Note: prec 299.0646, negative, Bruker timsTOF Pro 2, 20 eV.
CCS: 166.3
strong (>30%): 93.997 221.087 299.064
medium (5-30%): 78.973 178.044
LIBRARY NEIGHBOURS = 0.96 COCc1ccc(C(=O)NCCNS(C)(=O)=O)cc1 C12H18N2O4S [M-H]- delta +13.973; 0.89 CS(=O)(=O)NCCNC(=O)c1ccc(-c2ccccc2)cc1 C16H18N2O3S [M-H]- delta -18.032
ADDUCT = [M-H]-
CANDIDATE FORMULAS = C12H22Cl2O2S (+0.4 ppm), C11H16N4O2S2 (+1.4 ppm), C9H21N2O3PS2 (-4.1 ppm); 54 CHNOPSFCl formulas within 10 ppm
FORMULA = C11H16N4O2S2
FRAGMENTS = 221.087 C10H13N4S-, 178.044 C8H8N3S-, 93.997 CH4NO2S-
GROUPS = sulfonamide, thiophene, pyrimidine
SMILES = Cc1nc(NCCNS(C)(=O)=O)c2c(C)csc2n1
